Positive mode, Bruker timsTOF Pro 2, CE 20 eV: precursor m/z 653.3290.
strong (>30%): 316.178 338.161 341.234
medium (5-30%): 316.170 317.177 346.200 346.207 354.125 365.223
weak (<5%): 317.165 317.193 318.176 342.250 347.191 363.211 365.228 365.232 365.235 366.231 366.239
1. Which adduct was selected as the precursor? [2M+Na]+
2. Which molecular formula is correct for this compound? C16H21N5O2
